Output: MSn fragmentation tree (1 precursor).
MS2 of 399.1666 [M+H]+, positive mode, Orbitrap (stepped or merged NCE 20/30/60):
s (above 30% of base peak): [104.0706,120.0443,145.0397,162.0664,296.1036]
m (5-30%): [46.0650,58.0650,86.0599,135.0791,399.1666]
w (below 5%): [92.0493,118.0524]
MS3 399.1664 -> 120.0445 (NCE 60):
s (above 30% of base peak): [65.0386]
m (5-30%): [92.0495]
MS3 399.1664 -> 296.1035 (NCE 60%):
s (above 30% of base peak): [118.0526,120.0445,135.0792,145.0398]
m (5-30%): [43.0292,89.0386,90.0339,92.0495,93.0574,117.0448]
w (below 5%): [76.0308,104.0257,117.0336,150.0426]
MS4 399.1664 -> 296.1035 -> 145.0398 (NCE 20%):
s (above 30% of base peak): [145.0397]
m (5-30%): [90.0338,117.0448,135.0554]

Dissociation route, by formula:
C20H23N4O5+ -(C4H9NO2)-> C16H14N3O3+ -(C8H9NO2)-> C8H5N2O+
What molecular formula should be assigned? C20H22N4O5. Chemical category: Phenylpropanoids and polyketides > Depsides and depsidones. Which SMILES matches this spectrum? CN(C)C(=O)COC(=O)Cc1ccc(OC(=O)c2ccc(N=C(N)N)cc2)cc1. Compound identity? Camostat Mesilate.
